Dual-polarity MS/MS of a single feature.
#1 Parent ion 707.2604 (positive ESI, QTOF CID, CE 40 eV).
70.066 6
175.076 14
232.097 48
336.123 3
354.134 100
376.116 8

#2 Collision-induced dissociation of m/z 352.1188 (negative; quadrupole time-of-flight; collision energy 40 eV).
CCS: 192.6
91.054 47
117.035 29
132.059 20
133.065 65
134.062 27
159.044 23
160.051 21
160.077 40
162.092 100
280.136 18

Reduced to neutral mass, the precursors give 353.1266 from 707.2604 as [2M+H]+, 353.1261 from 352.1188 as [M-H]-.
State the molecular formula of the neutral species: C20H19NO5. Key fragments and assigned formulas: from the [2M+H]+ precursor, 354.134 C20H20NO5+; 232.097 C13H14NO3+; 175.076 C11H11O2+; 70.066 C4H8N+. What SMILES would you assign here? O=C(O)c1cccc(CC(=O)N2CCCC2c2ccc3c(c2)OCO3)c1. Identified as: 3-{2-[2-(1,3-dioxaindan-5-yl)pyrrolidin-1-yl]-2-oxoethyl}benzoic acid.
